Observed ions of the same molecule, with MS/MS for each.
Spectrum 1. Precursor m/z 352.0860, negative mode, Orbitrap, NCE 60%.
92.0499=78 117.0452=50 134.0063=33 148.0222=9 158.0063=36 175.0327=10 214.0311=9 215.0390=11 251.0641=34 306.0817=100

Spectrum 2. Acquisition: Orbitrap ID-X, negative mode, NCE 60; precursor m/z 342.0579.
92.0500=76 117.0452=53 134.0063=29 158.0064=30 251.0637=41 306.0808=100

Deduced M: 307.0878 from 352.0860 as [M+HCOO]-, 307.0885 from 342.0579 as [M+Cl]-.
{"formula": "C16H13N5S", "fragments": "from the [M+Cl]- precursor, 306.0808 C16H12N5S-, 134.0063 C7H4NS-, 92.0500 C6H6N-", "smiles": "Nc1[nH]nc(Nc2ccccc2)c1-c1nc2ccccc2s1"}
